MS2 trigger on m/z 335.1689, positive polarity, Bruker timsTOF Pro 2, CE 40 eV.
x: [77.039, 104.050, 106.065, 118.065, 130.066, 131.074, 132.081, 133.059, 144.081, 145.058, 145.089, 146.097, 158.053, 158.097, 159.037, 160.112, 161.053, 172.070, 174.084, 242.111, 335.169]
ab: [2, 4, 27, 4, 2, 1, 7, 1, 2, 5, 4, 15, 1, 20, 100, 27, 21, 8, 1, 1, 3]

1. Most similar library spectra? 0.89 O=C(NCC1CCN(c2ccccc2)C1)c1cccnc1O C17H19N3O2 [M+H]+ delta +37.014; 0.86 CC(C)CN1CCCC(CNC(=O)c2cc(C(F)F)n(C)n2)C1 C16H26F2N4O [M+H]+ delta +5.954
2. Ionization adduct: [M+H]+
3. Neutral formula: C17H20F2N4O
4. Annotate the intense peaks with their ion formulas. 160.112 C11H14N+, 159.037 C6H5F2N2O+, 106.065 C7H8N+
5. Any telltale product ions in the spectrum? 77.039 = phenyl
6. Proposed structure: Cn1nc(C(=O)NCC2CCN(c3ccccc3)C2)cc1C(F)F
7. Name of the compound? 5-(difluoromethyl)-1-methyl-N-[(1-phenylpyrrolidin-3-yl)methyl]-1H-pyrazole-3-carboxamide
